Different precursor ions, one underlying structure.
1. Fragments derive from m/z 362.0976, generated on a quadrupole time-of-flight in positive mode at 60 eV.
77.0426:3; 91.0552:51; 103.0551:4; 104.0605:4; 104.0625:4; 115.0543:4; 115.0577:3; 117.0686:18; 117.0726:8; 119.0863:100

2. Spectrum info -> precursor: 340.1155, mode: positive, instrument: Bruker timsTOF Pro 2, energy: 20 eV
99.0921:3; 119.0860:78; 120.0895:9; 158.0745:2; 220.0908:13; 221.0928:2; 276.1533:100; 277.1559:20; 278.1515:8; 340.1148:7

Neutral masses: 339.1084 from 362.0976 as [M+Na]+; 339.1082 from 340.1155 as [M+H]+.
FORMULA	C15H21N3O2S2
FRAGMENTS	from the [M+Na]+ precursor, 119.0863 C9H11+; 104.0625 C8H8+; 103.0551 C8H7+; 91.0552 C7H7+
SMILES	Cc1cccc(C)c1CS(=O)(=O)c1nnc(NCC(C)C)s1
